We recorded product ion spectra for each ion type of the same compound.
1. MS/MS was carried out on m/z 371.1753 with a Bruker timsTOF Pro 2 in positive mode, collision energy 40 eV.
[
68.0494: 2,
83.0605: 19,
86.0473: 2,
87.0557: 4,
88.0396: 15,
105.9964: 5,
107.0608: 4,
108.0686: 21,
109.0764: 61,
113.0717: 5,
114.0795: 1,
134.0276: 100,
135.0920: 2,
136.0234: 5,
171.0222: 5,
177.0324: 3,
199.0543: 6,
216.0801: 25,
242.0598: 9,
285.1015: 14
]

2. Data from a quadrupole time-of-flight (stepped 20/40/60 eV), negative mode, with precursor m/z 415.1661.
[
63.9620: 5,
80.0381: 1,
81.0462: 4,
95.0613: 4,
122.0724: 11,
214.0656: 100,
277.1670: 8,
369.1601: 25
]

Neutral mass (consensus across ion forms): 370.1680 from 371.1753 as [M+H]+, 370.1679 from 415.1661 as [M+HCOO]-
- What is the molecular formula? C16H26N4O4S
- Which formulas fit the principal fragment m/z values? from the [M+H]+ precursor, 216.0801 C8H14N3O2S+, 134.0276 C4H8NO2S+, 109.0764 C6H9N2+, 108.0686 C6H8N2+, 83.0605 C4H7N2+
- Compound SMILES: Cn1cc(C2CS(=O)(=O)CCN2C(=O)NCCOC2CCCC2)cn1
